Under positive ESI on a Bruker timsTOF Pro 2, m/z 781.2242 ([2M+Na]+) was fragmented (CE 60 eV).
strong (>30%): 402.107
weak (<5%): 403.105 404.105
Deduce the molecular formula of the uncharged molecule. C15H20F3N3O3S. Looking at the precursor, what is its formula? C30H40F6N6NaO6S2+. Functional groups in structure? amide; aniline nitrogen; sulfonamide; benzene ring; pyrrolidine; trifluoromethyl. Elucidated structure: c1cccc(C(=O)N2CC(C(F)(F)F)C(S(=O)(=O)N(C)C)C2)c1NC.
